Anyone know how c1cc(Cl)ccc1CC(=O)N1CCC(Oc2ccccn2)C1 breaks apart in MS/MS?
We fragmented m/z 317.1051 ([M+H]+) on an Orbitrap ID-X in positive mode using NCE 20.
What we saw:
317.105:25% (C17H18ClN2O2+),222.068:52% (C12H13ClNO+),165.102:2% (C9H13N2O+),148.076:4% (C9H10NO+),96.044:23% (C5H6NO+),70.065:100% (C4H8N+)
